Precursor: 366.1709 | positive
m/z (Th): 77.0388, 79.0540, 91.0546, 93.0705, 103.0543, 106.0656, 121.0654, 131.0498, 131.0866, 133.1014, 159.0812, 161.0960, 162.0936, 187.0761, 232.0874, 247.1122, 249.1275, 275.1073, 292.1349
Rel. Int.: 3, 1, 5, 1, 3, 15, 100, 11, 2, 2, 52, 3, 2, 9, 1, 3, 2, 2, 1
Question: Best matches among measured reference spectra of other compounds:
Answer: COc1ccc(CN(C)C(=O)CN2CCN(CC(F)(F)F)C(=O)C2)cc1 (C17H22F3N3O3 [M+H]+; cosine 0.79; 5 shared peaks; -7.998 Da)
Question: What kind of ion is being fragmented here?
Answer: [M+H]+
Question: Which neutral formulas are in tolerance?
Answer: C22H23NO4 (+2.5 ppm), C14H27F4NO3S (-3.2 ppm), C11H23N7O7 (-6.2 ppm), C15H25F6NS (+6.7 ppm); 63 CHNOPSFCl formulas within 10 ppm
Question: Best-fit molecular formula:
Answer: C22H23NO4
Question: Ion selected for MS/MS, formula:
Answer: C22H24NO4+
Question: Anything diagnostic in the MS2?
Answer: 91.0546 = benzyl/tropylium; 77.0388 = phenyl
Question: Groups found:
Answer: ester, amide, methoxy, benzene ring, furan
Question: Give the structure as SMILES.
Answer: COC(=O)CC(NC(=O)Cc1coc2c(C)c(C)ccc12)c1ccccc1
Question: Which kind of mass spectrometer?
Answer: Bruker timsTOF Pro 2
Question: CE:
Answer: 40 eV
Question: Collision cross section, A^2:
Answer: 184.7
